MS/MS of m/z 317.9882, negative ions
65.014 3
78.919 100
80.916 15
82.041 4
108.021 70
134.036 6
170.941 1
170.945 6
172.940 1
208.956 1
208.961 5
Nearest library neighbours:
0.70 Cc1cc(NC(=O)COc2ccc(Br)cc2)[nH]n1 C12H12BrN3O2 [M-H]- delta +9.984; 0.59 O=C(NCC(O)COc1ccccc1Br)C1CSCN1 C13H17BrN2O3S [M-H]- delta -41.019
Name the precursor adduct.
[M-H]-
Elemental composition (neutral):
C13H10BrN3O2
Give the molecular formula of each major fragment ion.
170.945 C6H4BrO-; 108.021 C4H2N3O-; 78.919 Br-
What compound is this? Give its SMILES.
c12cc(Br)ccc1OCC(C(=O)Nc1cc[nH]n1)=C2
Which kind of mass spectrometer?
Bruker timsTOF Pro 2
Collision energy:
40 eV
CCS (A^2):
162.0
